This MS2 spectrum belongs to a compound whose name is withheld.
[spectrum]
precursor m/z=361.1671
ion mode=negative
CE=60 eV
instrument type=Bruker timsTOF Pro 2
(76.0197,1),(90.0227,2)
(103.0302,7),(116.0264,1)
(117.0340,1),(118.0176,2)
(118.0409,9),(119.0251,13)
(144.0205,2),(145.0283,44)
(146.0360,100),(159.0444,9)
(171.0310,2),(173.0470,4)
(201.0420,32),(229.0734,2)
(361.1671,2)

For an [M-H]- ion, the uncharged species has mass 361.1671 + 1.0073 = 362.1744 Da.
Elemental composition C21H22N4O2 (+0.3 ppm, RDBE 13), picked from 65 formulas within 10 ppm.
Product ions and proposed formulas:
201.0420 C9H5N4O2-, loss of C12H16
173.0470 C8H5N4O-, loss of C13H16O
146.0360 C7H4N3O-, loss of C14H17NO
118.0409 C6H4N3-, loss of C15H17NO2
The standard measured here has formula C21H22N4O2 and structure O=C(NCC1CCC(c2ccccc2)CC1)c1cc2c(=O)[nH]cnc2cn1.
Chiral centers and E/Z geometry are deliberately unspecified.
